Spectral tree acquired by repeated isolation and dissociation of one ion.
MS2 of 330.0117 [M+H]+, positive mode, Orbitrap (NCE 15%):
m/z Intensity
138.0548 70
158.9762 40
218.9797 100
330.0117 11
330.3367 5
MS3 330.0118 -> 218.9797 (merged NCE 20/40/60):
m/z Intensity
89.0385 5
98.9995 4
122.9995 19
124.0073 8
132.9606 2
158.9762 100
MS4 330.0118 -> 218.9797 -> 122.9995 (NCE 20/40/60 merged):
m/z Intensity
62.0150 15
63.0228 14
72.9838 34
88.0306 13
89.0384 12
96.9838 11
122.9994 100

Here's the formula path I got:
C14H14Cl2NO2S+ -(C5H5NO2)-> C9H9Cl2S+ -(C2H5ClS)-> C7H4Cl+
{"formula": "C14H13Cl2NO2S", "smiles": "O=C(NCCSCc1c(Cl)cccc1Cl)c1ccco1"}
